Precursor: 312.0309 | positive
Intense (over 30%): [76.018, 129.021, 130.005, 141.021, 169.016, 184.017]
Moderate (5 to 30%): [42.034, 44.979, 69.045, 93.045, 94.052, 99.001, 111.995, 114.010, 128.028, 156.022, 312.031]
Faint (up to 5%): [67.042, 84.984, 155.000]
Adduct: [M+H]+
Formula: C11H10ClN5O2S
Groups: amide, thioether, pyridine, aryl chloride
Smiles: Cc1n[nH]c(SCC(=O)Nc2ccc(Cl)cn2)nc1=O
Instrument: Orbitrap ID-X, MSn scans merged into one pseudo-MS2
Collision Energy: merged NCE 15/20/40/60
